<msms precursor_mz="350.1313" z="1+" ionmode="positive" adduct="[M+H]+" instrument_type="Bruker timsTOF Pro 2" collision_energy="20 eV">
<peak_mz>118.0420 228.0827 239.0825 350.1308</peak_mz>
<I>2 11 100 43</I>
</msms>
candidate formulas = C20H16FN3O2 (+3.9 ppm), C14H24ClF4NS (-4.0 ppm), C12H23F3NO5P (-7.4 ppm), C9H18F3N5O6 (+8.9 ppm); 78 CHNOPSFCl formulas within 10 ppm
formula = C20H16FN3O2
fragments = 239.0825 C14H11N2O2+, 228.0827 C14H11FNO+
smiles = c1(F)ccc(NC(=O)c2ccc(CNC(=O)c3ccncc3)cc2)cc1
name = N-({4-[(4-fluorophenyl)carbamoyl]phenyl}methyl)pyridine-4-carboxamide
